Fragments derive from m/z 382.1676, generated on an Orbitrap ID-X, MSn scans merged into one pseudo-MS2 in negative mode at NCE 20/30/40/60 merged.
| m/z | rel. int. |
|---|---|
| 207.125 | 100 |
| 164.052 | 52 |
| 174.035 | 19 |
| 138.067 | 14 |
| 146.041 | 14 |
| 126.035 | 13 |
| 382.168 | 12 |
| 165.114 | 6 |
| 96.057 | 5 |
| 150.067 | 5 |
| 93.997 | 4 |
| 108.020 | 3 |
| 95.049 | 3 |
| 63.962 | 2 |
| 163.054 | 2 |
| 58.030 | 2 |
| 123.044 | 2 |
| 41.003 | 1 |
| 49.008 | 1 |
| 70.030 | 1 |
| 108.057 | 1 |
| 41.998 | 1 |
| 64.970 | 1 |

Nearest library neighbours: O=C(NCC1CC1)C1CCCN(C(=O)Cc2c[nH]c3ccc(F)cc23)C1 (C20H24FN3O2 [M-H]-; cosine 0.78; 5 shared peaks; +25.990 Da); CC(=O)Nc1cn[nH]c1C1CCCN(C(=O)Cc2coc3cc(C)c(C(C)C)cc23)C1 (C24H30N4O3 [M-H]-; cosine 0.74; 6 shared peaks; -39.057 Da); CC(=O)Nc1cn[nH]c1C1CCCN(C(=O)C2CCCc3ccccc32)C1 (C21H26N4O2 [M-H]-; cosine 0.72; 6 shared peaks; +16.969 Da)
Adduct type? [M-H]-
Mass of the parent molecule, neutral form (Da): 383.1758
Write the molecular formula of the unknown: C20H22FN5O2
To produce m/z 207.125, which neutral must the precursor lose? C10H6FNO
Molecular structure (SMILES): c1(F)ccc2c(CC(=O)N3CCCC(c4[nH]ncc4NC(C)=O)C3)c[nH]c2c1
